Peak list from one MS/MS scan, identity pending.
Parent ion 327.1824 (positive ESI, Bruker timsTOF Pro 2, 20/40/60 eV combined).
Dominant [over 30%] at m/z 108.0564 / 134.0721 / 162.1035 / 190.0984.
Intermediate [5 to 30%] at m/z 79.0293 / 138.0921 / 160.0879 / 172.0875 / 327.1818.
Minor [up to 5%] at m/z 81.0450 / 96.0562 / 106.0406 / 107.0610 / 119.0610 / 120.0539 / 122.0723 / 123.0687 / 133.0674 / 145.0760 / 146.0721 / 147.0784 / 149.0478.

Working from [M+H]+: M = 327.1824 - 1.0073 = 326.1751 Da.
Of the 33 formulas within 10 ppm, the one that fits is C18H22N4O2 (+2.6 ppm, RDBE 10).
Peak-by-peak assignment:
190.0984 C10H12N3O+, loss of C8H11NO
172.0875 C10H10N3+, loss of C8H13NO2
162.1035 C9H12N3+, loss of C9H11NO2
160.0879 C9H10N3+, loss of C9H13NO2
138.0921 C8H12NO+, loss of C10H11N3O
134.0721 C7H8N3+, loss of C11H15NO2
108.0564 C5H6N3+, loss of C13H17NO2
96.0562 C4H6N3+, loss of C14H17NO2
79.0293 C4H3N2+, loss of C14H20N2O2
Confirmed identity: N-(2-methoxyphenyl)-N-methyl-1-(pyrimidin-2-yl)piperidine-4-carboxamide, C18H22N4O2, COc1ccccc1N(C)C(=O)C1CCN(c2ncccn2)CC1
